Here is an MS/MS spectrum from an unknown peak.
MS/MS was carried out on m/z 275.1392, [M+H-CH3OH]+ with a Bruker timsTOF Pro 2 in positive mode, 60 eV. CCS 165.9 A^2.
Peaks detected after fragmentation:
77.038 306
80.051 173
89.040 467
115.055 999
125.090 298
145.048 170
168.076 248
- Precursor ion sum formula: C15H19N2O3+
- Give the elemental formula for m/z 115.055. C9H7+
- Neutral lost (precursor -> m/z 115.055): C6H12N2O3
- Candidate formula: C16H22N2O4
- Assigned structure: O(C)c1ccc(C(CC)NC(=O)C(=O)N2CCOCC2)cc1
